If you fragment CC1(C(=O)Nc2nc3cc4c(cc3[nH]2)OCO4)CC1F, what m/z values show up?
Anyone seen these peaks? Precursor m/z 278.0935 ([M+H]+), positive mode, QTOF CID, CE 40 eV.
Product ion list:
strong (>30%): 204.041 [C9H6N3O3+] 174.030 73.046 [C4H6F+] 230.093 178.062 101.041 [C5H6FO+] 200.083 148.051 [C7H6N3O+] 177.054 176.050
medium (5-30%): 213.067 146.036 161.035 [C8H5N2O2+] 172.088 189.067 240.078
